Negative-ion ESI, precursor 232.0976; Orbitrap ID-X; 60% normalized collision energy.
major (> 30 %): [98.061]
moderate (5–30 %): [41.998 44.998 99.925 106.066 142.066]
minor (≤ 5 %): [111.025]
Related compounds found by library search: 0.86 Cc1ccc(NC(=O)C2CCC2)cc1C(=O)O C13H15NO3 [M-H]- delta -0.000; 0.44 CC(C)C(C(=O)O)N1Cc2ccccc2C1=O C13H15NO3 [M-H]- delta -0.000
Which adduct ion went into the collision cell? [M-H]-
Enter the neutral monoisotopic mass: 233.1052
Formula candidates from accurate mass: C11H17F2NS (-0.4 ppm), C13H15NO3 (-1.4 ppm), C8H16ClN5O (+2.3 ppm); 6 CHNOPSFCl formulas within 5 ppm
Anyone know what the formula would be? C13H15NO3
Exercise: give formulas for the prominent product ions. 142.066 C10H8N-, 98.061 C5H8NO-, 41.998 CNO-
Canonical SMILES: c1cc(C)c(NC(=O)C2CCC2)cc1C(=O)O
